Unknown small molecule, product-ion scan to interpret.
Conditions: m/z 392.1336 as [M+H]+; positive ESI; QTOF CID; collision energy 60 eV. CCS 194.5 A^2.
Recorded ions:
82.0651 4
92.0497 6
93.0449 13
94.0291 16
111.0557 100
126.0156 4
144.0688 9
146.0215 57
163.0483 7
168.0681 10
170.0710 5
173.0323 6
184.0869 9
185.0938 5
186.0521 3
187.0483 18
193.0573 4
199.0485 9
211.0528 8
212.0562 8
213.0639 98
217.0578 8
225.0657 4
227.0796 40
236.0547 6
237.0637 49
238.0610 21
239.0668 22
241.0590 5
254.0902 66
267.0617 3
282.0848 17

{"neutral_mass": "391.1256", "precursor_ion": "C18H17F3N5O2+", "fragments": "282.0848 C13H11F3N3O+; 254.0902 C12H11F3N3+; 237.0637 C12H8F3N2+; 146.0215 C6H3F3N+; 111.0557 C5H7N2O+", "formula": "C18H16F3N5O2", "rdbe": "12", "groups": "amide, pyridine, pyrazole, trifluoromethyl", "smiles": "Cc1nn(-c2ccc(C(F)(F)F)cn2)c(C)c1CC(=O)Nc1ncccc1O"}
